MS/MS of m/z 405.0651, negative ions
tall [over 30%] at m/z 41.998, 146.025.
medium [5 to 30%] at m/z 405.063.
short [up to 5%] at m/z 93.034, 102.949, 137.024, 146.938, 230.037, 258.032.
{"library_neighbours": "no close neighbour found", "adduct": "[M-H]-", "neutral_mass": "406.0720", "formula": "C22H15ClN2O4", "precursor_ion": "C22H14ClN2O4-", "class": "Anilides", "groups": "amide, imide, phenol, benzene ring, aryl chloride", "smiles": "O=C(Nc1ccc(Cl)cc1CN1C(=O)c2ccccc2C1=O)c1ccccc1O", "name": "CPPHA", "instrument": "Orbitrap ID-X, MSn scans merged into one pseudo-MS2", "collision_energy": "merged NCE 20/30/40/60"}
